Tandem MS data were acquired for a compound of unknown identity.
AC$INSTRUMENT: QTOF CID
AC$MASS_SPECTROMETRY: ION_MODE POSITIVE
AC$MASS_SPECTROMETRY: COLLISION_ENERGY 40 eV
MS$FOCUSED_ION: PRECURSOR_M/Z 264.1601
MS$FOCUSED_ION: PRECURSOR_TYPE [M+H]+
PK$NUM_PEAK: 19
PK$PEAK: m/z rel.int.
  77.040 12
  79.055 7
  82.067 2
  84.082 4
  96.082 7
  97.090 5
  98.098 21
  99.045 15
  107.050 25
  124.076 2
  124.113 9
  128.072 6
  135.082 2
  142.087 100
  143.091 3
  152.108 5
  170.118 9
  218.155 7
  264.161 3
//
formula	C15H21NO3
name	1-(3-phenoxypropyl)piperidine-3-carboxylic acid
smiles	O=C(O)C1CCCN(CCCOc2ccccc2)C1
